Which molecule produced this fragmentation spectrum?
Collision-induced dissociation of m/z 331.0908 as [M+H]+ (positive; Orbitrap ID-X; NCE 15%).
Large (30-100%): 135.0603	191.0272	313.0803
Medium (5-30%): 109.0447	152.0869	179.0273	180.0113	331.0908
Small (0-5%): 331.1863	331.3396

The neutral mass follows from [M+H]+ as 331.0908 - 1.0073 = 330.0835 Da.
5 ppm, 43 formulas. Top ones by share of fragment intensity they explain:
C16H17ClF2O3 +0.3 ppm, 87%
C17H15FN2O2S -0.9 ppm, 100%
C8H17F2N6O2PS -1.3 ppm, 89%
Top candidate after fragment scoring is C17H15FN2O2S at -0.9 ppm with RDBE 11.
Subformula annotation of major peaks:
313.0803 C17H14FN2OS+, loss of water (H2O)
191.0272 C9H7N2OS+, loss of C8H9FO
179.0273 C8H7N2OS+, loss of C9H9FO
152.0869 C9H11FN+, loss of C8H5NO2S
135.0603 C9H8F+, loss of C8H8N2O2S
109.0447 C7H6F+, loss of C10H10N2O2S; fluorobenzyl
These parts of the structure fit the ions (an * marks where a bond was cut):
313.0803 *CC(CNC(=O)c1nsc2ccccc12)c1ccc(F)cc1
191.0272 *CNC(=O)c1nsc2ccccc12
179.0273 *NC(=O)c1nsc2ccccc12
152.0869 *CC(CN*)c1ccc(F)cc1
Correct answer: O=C(NCC(CO)c1ccc(F)cc1)c1nsc2ccccc12 with formula C17H15FN2O2S
Caveat: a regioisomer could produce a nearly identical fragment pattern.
